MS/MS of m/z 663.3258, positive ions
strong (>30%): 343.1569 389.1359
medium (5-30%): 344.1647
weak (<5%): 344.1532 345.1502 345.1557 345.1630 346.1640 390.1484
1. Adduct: [2M+Na]+
2. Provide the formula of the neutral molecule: C16H24N4OS
3. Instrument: Bruker timsTOF Pro 2
4. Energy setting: 20/40/60 eV combined
5. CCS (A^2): 255.8
